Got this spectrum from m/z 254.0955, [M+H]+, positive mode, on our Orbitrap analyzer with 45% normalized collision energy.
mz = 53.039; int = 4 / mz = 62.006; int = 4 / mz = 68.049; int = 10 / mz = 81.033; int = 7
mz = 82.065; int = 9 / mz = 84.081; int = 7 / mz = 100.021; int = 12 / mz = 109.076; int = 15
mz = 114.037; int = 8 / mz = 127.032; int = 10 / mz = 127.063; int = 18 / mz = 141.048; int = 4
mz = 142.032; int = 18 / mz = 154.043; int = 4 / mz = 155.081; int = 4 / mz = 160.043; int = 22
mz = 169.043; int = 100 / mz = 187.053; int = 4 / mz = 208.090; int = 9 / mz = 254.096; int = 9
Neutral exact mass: 253.0885. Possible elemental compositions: C11H15N3O2S (-1.1 ppm), C9H9F2N7 (-2.1 ppm), C6H16ClN7S (+2.3 ppm); 8 CHNOPSFCl formulas within 5 ppm. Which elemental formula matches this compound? C11H15N3O2S. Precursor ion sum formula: C11H16N3O2S+. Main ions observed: 208.090 C10H14N3S+, 127.063 C6H9NO2+, 127.032 C5H7N2S+, 84.081 C5H10N+, 82.065 C5H8N+, 81.033 C5H5O+, 68.049 C4H6N+, 53.039 C4H5+. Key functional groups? carboxylic acid; piperidine. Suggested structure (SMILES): O=C(O)C1CCCN(c2nc(C3CC3)ns2)C1.
